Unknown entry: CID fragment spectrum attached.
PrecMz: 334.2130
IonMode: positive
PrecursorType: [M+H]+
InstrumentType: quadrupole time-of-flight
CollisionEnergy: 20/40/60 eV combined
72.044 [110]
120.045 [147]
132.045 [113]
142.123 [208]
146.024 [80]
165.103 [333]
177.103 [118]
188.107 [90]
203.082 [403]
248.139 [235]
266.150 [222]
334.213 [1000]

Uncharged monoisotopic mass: 333.2052. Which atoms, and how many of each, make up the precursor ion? C18H28N3O3+. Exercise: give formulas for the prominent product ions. 266.150 C13H20N3O3+; 248.139 C13H18N3O2+; 203.082 C11H11N2O2+; 177.103 C10H13N2O+; 165.103 C9H13N2O+; 142.123 C8H16NO+; 132.045 C8H6NO+; 120.045 C7H6NO+. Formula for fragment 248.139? C13H18N3O2+. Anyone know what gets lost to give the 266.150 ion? C5H8. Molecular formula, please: C18H27N3O3. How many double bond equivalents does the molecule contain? 7. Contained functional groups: amide, tertiary amine, benzene ring, morpholine. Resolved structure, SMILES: CCC1(C)COCCN1CC(=O)Nc1cccc(C(=O)N(C)C)c1.
